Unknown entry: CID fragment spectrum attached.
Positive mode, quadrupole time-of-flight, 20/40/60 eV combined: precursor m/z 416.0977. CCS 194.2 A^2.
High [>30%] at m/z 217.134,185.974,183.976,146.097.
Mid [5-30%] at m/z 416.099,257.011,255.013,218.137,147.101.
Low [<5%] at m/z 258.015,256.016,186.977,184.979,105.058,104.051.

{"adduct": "[M+H]+", "formula": "C20H22BrN3O2", "smiles": "CN(CC(=O)Nc1ccc2c(c1)CCC2)CC(=O)Nc1ccccc1Br"}
